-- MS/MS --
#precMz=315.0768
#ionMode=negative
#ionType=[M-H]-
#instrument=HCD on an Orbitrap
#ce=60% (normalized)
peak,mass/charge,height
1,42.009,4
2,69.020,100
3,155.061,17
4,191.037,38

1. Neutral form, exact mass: 316.0839
2. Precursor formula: C14H12ClN6O-
3. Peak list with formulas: 69.020 CHN4-
4. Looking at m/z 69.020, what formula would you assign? CHN4-
5. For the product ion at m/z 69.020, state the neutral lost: C13H11ClN2O
6. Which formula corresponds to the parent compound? C14H13ClN6O
7. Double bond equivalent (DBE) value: 11
8. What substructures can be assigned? amide, benzene ring, aryl chloride
9. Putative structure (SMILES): O=C(CCn1cnnn1)Nc1cc(-n2cccc2)ccc1Cl
